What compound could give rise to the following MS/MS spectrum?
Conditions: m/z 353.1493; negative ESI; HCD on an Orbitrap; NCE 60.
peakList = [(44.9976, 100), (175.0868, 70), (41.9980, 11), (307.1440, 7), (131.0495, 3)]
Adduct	[M+HCOO]-
Formula	C19H20N2O2
Smiles	c1(N2CCCC2=O)cccc(NC(=O)CCc2ccccc2)c1
